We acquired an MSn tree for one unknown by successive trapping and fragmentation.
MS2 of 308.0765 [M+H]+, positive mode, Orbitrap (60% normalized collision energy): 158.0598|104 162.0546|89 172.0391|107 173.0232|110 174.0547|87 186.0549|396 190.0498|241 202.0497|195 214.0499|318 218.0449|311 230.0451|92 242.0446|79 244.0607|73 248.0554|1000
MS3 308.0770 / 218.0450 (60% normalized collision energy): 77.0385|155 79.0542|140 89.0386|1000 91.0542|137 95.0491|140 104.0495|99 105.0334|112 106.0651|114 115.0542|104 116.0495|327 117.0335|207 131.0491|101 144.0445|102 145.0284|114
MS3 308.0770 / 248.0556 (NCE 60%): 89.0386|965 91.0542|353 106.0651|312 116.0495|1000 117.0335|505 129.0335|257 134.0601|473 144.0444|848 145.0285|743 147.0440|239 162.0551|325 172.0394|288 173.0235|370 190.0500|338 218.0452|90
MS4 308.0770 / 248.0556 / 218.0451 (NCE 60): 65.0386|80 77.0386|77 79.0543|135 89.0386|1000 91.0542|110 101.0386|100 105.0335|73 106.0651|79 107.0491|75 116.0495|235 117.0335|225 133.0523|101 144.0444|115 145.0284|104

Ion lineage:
C14H14NO7+, minus C3H6O3 gives C11H8NO4+
C14H14NO7+, minus C2H4O2 gives C12H10NO5+, minus CH2O gives C11H8NO4+
{"formula": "C14H13NO7", "class": "Organoheterocyclic compounds > Quinolines and derivatives > Benzoquinolines", "np_class": "Alkaloids > Tyrosine alkaloids > Amarylidaceae alkaloids", "smiles": "O=C1NC2C(=CC(O)C(O)C2O)c2cc3c(c(O)c21)OCO3", "name": "Narciclasine", "main_family": "Amaryllidaceae"}
